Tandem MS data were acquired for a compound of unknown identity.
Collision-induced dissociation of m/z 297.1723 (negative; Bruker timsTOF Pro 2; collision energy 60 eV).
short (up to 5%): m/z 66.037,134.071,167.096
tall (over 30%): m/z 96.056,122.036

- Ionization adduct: [M-H]-
- If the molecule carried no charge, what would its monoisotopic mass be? 298.1794
- Which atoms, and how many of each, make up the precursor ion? C17H21N4O-
- Product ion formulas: 122.036 C5H4N3O-; 96.056 C4H6N3-
- Deduce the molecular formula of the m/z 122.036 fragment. C5H4N3O-
- Determine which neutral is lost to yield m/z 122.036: C12H17N
- Molecular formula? C17H22N4O
- Count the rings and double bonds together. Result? 9
- Identify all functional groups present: amide, secondary amine, benzene ring, pyrazole
- What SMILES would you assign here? CNCC(=O)Nc1c(C)cnn1C1CCCc2ccccc21
- Name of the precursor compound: N-[4-methyl-1-(1,2,3,4-tetrahydronaphthalen-1-yl)-1H-pyrazol-5-yl]-2-(methylamino)acetamide
